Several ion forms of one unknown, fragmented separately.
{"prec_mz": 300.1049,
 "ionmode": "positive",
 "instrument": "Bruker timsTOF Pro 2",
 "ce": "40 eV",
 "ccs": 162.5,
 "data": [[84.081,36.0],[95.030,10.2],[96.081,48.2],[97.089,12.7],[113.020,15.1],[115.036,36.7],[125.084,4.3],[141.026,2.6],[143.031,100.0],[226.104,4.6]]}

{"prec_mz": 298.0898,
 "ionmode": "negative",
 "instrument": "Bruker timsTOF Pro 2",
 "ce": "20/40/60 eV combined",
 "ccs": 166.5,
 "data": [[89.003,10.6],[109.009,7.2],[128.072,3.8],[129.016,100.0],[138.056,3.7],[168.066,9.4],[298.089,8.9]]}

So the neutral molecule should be 299.0976 from 300.1049 as [M+H]+; 299.0971 from 298.0898 as [M-H]-.
- Suggest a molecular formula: C14H15F2NO4
- Which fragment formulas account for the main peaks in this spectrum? from the [M+H]+ precursor, 143.031 C7H5F2O+; 115.036 C6H5F2+; 113.020 C6H3F2+; 96.081 C6H10N+; 84.081 C5H10N+
- Structural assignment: c1c(F)ccc(OCC(=O)NC2(C(=O)O)CCCC2)c1F
